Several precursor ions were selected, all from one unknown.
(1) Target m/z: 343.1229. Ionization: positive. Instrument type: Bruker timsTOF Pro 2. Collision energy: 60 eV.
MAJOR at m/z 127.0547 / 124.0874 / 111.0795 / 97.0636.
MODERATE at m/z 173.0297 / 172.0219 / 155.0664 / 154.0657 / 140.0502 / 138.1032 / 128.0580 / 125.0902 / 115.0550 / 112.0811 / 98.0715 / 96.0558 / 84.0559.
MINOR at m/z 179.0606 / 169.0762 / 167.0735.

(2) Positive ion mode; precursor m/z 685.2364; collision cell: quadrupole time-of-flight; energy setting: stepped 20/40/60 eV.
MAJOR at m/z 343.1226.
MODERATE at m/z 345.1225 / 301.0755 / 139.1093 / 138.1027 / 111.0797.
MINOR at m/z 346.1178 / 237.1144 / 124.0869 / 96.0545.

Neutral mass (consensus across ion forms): 342.1156 from 343.1229 as [M+H]+, 342.1146 from 685.2364 as [2M+H]+
FORMULA	C17H18N4O2S
FRAGMENTS	from the [M+H]+ precursor, 154.0657 C11H8N+, 127.0547 C10H7+, 124.0874 C6H10N3+, 98.0715 C4H8N3+, 96.0558 C4H6N3+
SMILES	c1cc2c3c(cccc3c1)N(Cc1nnc(C)n1CCC)S2(=O)=O
